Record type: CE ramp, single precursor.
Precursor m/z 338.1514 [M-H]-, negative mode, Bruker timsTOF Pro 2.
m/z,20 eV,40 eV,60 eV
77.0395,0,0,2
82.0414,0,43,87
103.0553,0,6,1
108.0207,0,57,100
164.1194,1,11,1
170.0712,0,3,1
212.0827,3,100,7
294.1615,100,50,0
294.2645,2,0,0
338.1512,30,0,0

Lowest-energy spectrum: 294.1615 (C18H20N3O-) on top. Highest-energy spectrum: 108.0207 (C4H2N3O-) on top.
Question: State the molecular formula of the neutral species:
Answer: C19H21N3O3
Question: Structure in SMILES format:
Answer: O=C1OC(C(=O)Nc2ccnn2C2CCCCC2)Cc2ccccc21
